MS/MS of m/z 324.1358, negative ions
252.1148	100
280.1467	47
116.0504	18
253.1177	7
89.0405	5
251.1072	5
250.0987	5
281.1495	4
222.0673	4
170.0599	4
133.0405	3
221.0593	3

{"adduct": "[M-H]-", "candidate_formulas": "C11H19N9OS (-0.8 ppm), C11H25ClN5O2P (-1.1 ppm), C18H19N3O3 (+1.3 ppm), C9H24N7O2PS (-5.9 ppm); 38 CHNOPSFCl formulas within 10 ppm", "formula": "C18H19N3O3", "precursor_ion": "C18H18N3O3-", "fragments": "280.1467 C17H18N3O-, 252.1148 C15H14N3O-, 116.0504 C8H6N-", "groups": "carboxylic acid, amide, benzene ring, pyrazole", "smiles": "CCn1cc(C(=O)N2Cc3ccc(C(=O)O)cc3C2)c(C2CC2)n1", "instrument": "Bruker timsTOF Pro 2", "collision_energy": "40 eV", "ccs": "196.1"}
